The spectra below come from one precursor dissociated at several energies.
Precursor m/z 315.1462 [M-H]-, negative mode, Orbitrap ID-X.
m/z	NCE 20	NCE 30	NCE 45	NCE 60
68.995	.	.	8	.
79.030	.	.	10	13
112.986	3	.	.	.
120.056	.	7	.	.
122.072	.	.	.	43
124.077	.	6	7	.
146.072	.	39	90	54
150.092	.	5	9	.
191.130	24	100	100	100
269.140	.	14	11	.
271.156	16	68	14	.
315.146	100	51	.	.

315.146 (C16H19N4O3-) is most intense at low collision energy but is overtaken by 191.130 (C10H15N4-) at high collision energy.
Molecular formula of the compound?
C16H20N4O3
Putative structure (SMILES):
Cc1nn(C)c2ncc(C(=O)N3CCCC(CC(=O)O)C3)cc12
